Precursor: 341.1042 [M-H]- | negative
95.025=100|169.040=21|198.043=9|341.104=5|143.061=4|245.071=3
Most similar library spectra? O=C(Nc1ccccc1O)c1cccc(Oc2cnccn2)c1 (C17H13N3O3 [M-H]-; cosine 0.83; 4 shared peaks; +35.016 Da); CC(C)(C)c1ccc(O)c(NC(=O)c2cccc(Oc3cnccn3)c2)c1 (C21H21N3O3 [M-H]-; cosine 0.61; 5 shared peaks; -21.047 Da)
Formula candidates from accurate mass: C20H14N4O2 (-0.6 ppm), C9H16F6N4O3 (-3.5 ppm), C16H20ClFN2O3 (-9.3 ppm); 79 CHNOPSFCl formulas within 10 ppm
What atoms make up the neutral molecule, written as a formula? C20H14N4O2
Can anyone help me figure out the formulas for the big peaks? 245.071 C16H9N2O-, 198.043 C11H6N2O2-, 169.040 C10H5N2O-, 143.061 C9H7N2-, 95.025 C4H3N2O-
Structure, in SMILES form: O=C(Nc1cccc2ncccc12)c1cccc(Oc2cnccn2)c1
Instrument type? Bruker timsTOF Pro 2
Energy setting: 40 eV
CCS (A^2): 197.2
